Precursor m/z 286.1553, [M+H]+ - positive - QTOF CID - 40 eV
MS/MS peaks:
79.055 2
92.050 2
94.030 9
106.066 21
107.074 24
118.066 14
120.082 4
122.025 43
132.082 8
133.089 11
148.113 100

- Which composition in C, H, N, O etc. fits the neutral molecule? C16H19N3O2
- What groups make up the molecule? amide, phenol, pyridine
- Identified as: 6-hydroxy-N-[2-methyl-1-(3-methylpyridin-2-yl)propyl]pyridine-3-carboxamide
- Which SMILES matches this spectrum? Cc1cccnc1C(NC(=O)c1ccc(O)nc1)C(C)C
